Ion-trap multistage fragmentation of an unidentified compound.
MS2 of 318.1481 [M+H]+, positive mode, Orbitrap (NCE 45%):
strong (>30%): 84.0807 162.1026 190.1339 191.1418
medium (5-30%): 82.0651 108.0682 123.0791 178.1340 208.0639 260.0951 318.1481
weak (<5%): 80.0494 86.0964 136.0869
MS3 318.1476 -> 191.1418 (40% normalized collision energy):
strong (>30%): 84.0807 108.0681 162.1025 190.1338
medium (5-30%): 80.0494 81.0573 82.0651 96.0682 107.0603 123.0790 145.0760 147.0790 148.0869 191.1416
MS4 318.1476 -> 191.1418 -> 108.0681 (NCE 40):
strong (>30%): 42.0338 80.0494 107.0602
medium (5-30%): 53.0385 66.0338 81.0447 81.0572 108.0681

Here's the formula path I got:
C16H21ClN5+ -(C5H4ClN2)-> C11H17N3+ -(C5H9N)-> C6H8N2+
1. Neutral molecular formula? C16H20ClN5
2. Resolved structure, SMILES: Cc1cc(CNc2ccc(Cl)cn2)nc(N2CCCCC2)n1
